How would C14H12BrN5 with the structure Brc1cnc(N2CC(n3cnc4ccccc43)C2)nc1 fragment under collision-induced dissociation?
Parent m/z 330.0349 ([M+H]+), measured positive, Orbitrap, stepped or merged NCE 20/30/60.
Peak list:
91.0542:3 133.0635:5[C7H7N3+] 145.0760:6[C9H9N2+] 174.9502:82 183.9507:24[C5H3BrN3+] 185.9663:3[C5H5BrN3+] 211.9820:100[C7H7BrN3+] 330.0352:61[C14H13BrN5+]
